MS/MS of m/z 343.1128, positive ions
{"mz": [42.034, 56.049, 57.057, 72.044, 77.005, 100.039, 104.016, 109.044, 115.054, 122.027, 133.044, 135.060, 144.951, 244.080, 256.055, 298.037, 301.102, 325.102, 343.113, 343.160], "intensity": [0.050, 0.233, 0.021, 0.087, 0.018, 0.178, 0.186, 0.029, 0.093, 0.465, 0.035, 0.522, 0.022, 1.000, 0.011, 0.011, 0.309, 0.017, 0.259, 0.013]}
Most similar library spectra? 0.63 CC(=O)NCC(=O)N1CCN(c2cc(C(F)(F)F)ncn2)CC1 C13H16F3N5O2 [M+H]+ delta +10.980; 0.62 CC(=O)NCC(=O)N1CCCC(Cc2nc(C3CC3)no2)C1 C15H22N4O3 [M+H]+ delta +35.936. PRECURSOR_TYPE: [M+H]+. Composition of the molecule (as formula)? C15H19FN2O4S. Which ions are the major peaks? 244.080 C11H15FNO2S+; 135.060 C9H8F+; 122.027 C3H8NO2S+. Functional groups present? amide; sulfone; benzene ring; aryl fluoride. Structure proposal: CC(=O)NCC(=O)N1CCC(c2ccccc2F)S(=O)(=O)CC1. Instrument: Orbitrap ID-X. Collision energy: merged NCE 15/20/60.
